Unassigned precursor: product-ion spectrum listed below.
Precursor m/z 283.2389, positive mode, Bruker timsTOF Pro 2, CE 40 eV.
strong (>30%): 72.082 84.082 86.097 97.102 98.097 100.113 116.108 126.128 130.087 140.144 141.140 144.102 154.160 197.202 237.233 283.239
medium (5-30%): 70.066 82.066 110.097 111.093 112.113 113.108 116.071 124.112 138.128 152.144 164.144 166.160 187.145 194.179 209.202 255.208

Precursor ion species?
[M+H]+
Neutral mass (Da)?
282.2307
Q: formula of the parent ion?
C16H31N2O2+
Propose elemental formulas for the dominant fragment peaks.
154.160 C10H20N+, 144.102 C7H14NO2+, 140.144 C9H18N+, 116.108 C6H14NO+, 72.082 C4H10N+
State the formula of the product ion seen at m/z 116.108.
C6H14NO+
Which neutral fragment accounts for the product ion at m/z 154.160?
C6H11NO2
So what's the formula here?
C16H30N2O2
Rings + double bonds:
3
Structural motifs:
carboxylic acid, tertiary amine
Putative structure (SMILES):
C(C)C(C(=O)O)N1CCCN(CC2CCCCC2)CC1
What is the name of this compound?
2-[4-(cyclohexylmethyl)-1,4-diazepan-1-yl]butanoic acid
